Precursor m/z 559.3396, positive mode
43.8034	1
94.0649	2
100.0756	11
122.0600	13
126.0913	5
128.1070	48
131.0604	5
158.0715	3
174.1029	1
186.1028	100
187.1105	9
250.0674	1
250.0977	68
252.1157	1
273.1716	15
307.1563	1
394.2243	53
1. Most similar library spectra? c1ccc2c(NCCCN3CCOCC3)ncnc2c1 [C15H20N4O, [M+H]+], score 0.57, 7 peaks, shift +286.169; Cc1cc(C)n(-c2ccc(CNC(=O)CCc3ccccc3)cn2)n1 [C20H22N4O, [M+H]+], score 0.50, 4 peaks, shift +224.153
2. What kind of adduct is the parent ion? [M+H]+
3. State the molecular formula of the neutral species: C32H42N6O3
4. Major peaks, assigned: 394.2243 C22H28N5O2+; 273.1716 C15H21N4O+; 250.0977 C15H12N3O+; 128.1070 C7H14NO+; 122.0600 C7H8NO+
5. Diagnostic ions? 100.0756 = methylene-morpholinium
6. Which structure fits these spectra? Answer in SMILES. Cc1ccc(CCCO)c(NCc2ccc3nc(NCCCN4CCOCC4)n(Cc4nc(C)ccc4O)c3c2)c1
7. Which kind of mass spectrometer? Orbitrap ID-X
8. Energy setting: stepped or merged NCE 20/30/60
